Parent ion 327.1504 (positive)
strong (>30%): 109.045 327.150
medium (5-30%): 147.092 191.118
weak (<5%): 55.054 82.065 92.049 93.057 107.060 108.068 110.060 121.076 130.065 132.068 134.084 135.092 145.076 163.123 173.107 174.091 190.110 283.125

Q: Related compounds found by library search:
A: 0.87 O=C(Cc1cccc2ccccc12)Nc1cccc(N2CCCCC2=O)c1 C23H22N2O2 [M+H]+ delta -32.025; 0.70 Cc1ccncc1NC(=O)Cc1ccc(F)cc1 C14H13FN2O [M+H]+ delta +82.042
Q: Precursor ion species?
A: [M+H]+
Q: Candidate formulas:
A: C19H19FN2O2 (+0.2 ppm), C20H23O2P (-1.4 ppm), C14H20ClFN6 (+2.8 ppm), C17H24FO3P (-4.9 ppm); 23 CHNOPSFCl formulas within 5 ppm
Q: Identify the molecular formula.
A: C19H19FN2O2
Q: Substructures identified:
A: amide; lactam; benzene ring; aryl fluoride
Q: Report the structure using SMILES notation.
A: O=C(Cc1ccc(F)cc1)Nc1ccc(N2CCCCC2=O)cc1
Q: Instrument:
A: Orbitrap ID-X
Q: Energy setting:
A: merged NCE 20/60
